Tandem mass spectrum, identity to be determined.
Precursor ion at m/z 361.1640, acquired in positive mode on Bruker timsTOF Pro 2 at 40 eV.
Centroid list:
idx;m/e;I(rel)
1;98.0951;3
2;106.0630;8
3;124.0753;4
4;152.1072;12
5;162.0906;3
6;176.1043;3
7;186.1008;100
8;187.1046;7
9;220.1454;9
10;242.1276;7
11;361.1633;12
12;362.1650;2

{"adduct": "[M+Na]+", "formula": "C19H22N4O2", "smiles": "N1(C(=O)C(C)Oc2ccccc2C#N)CCCCC1Cn1cccn1"}
